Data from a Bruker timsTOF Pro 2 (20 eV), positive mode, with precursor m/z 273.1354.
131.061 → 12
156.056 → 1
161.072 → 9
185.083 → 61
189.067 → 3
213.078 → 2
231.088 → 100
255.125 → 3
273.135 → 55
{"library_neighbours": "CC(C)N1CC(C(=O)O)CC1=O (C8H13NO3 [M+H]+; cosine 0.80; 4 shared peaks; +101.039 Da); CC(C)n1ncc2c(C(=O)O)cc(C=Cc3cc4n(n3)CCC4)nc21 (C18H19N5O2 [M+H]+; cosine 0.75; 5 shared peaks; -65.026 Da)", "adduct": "[M+H]+", "formula": "C14H16N4O2", "fragments": "231.088 C11H11N4O2+, 185.083 C10H9N4+, 131.061 C8H7N2+", "rdbe": "9", "groups": "alcohol, benzene ring, imidazole", "smiles": "CC(C)c1noc(Cn2c(CO)nc3ccccc32)n1"}
